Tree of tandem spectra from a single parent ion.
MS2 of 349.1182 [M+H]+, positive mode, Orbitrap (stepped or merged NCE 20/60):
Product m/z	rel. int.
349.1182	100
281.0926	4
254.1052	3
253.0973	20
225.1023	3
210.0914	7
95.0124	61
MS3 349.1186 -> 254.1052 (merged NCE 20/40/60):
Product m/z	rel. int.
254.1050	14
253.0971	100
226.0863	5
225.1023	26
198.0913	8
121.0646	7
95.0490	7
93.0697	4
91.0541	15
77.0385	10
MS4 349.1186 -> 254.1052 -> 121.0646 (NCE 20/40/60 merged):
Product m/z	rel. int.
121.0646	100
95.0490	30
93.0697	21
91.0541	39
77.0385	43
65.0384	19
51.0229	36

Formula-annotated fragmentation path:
C20H17N2O4+ -(C5H3O2)-> C15H14N2O2+
- Formula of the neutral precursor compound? C20H16N2O4
- Annotation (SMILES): Cc1cc(C)c2oc(-c3cc(NC(=O)c4ccco4)ccc3O)nc2c1
